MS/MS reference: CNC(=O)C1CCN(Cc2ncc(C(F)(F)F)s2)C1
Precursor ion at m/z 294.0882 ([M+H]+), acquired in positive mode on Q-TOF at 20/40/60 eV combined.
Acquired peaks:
S, above 30% of base peak	141.103 [C7H13N2O+]
M, 5-30%	82.066 [C5H8N+] 98.061 [C5H8NO+] 294.089 [C11H15F3N3OS+]
